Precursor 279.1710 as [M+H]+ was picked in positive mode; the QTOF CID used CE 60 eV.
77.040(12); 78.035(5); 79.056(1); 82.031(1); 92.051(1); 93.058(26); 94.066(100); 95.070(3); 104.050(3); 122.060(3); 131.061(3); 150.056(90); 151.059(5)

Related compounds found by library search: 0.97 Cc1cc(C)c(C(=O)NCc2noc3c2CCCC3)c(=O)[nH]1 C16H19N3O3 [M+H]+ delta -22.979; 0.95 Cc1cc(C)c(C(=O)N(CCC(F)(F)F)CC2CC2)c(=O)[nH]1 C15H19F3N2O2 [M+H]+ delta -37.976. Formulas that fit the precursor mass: C15H22N2O3 (+2.4 ppm), C14H27ClO3 (-4.1 ppm), C15H25ClF2 (+8.8 ppm); 13 CHNOPSFCl formulas within 10 ppm. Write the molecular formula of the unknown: C15H22N2O3. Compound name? N-(2-cyclopentyl-2-hydroxyethyl)-4,6-dimethyl-2-oxo-1,2-dihydropyridine-3-carboxamide. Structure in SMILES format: C1CCC(C(O)CNC(=O)c2c(C)cc(C)[nH]c2=O)C1.
